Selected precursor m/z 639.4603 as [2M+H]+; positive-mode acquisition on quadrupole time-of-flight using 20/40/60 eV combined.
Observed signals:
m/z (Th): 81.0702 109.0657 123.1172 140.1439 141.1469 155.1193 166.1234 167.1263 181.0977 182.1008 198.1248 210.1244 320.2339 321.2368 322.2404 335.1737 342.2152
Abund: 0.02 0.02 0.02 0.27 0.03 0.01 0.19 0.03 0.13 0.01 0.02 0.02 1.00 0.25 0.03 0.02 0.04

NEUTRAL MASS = 319.2260
FORMULA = C18H29N3O2
FRAGMENTS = 320.2339 C18H30N3O2+; 166.1234 C10H16NO+; 140.1439 C9H18N+
RDBE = 6
SMILES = Cc1noc(C)c1CCCNC(=O)N1CC(C)C2CCCCC21
